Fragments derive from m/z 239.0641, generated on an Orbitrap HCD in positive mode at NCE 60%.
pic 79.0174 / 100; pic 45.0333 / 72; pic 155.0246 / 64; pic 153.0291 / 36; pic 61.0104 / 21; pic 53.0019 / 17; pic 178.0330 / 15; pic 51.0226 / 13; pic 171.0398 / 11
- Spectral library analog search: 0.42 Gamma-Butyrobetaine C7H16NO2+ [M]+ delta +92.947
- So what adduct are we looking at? [M+H]+
- Formulas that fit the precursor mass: C8H9F3N2O3 (+1.2 ppm), C14H10N2S (+1.5 ppm), C6H14N4O2S2 (+4.2 ppm); 9 CHNOPSFCl formulas within 5 ppm
- Formula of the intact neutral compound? C8H9F3N2O3
- How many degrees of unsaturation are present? 4
- Can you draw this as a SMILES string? Cc1nn(CCO)c(C(F)(F)F)c1C(=O)O
